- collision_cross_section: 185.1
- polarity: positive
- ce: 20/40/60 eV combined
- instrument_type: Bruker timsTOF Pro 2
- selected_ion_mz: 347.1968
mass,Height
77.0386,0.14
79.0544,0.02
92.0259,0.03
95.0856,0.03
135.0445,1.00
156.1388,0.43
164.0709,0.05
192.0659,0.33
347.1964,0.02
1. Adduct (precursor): [M+H]+
2. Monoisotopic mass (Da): 346.1893
3. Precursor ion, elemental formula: C19H27N2O4+
4. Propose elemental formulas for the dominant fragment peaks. 192.0659 C10H10NO3+, 164.0709 C9H10NO2+, 156.1388 C9H18NO+, 135.0445 C8H7O2+, 95.0856 C7H11+, 92.0259 C6H4O+, 77.0386 C6H5+
5. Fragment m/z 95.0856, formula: C7H11+
6. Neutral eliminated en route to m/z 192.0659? C9H17NO
7. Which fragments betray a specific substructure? 135.0445 = methylenedioxybenzyl or methoxybenzoyl; 77.0386 = phenyl
8. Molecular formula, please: C19H26N2O4
9. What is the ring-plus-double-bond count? 8
10. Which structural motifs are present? amide; methoxy; benzene ring; morpholine
11. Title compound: 2-methoxy-N-(2-{1-oxa-4-azaspiro[5.5]undecan-4-yl}-2-oxoethyl)benzamide
12. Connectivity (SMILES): COc1ccccc1C(=O)NCC(=O)N1CCOC2(CCCCC2)C1
